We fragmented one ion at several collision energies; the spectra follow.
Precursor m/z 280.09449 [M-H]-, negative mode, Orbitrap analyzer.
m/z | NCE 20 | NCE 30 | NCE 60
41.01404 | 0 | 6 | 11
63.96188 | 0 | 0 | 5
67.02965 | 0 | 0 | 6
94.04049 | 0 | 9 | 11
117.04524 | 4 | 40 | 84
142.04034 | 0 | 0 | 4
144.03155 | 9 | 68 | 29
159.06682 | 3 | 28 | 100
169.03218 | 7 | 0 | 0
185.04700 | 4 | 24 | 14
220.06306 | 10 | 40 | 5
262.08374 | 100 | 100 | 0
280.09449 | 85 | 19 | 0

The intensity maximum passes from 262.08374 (C13H8N7-) at low energy to 159.06682 (C8H7N4-) at high energy.
1. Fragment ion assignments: 262.08374 C13H8N7-, 185.04700 C9H5N4O-, 159.06682 C8H7N4-, 94.04049 C4H4N3-
2. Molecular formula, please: C13H11N7O
3. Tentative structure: Nc1nccnc1C(=O)Nc1ccccc1-c1ncn[nH]1
